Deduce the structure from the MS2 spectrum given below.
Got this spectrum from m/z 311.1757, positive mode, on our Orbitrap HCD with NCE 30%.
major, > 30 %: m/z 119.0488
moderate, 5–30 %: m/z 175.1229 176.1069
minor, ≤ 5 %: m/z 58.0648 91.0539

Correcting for [M+H]+, the parent compound comes out at 311.1757 - 1.0073 = 310.1684 Da.
Filtering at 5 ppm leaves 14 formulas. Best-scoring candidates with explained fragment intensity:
C19H22N2O2 +1.0 ppm, 100%
C16H23FN2O3 -2.7 ppm, 100%
C17H27O3P -4.4 ppm, 83%
C18H27ClO2 -4.9 ppm, 83%
Tied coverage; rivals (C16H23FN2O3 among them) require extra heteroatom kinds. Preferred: C19H22N2O2, +1.0 ppm, RDBE 10.
Interpretation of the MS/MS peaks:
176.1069 C11H14NO+, loss of C8H9NO
175.1229 C11H15N2+, loss of C8H8O2
119.0488 C8H7O+, loss of C11H16N2O
Verdict: Cc1ccccc1C(=O)NCC(C)NC(=O)c1ccccc1C (formula C19H22N2O2).
